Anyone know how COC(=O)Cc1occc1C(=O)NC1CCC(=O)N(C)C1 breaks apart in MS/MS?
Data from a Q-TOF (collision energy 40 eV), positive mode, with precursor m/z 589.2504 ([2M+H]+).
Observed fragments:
BEGIN PEAKS
295.129(999) C14H19N2O5+
264.086(113) C13H14NO5+
141.048(90)
139.040(454) C7H7O3+
139.035(73)
129.101(182) C6H13N2O+
END PEAKS
Collision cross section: 237.0
